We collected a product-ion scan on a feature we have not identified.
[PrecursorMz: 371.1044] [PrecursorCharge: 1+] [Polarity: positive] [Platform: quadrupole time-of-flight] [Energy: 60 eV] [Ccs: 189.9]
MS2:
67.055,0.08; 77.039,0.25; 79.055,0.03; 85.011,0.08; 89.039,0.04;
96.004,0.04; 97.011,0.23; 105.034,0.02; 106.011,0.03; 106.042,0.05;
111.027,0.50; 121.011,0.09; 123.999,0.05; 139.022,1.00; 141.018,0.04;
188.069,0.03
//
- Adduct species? [M+H]+
- Formula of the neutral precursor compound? C17H17F3N2O2S
- RDB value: 9
- Canonical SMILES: CCc1ccsc1C(=O)Nc1cc(C(=O)NCC(F)(F)F)ccc1C
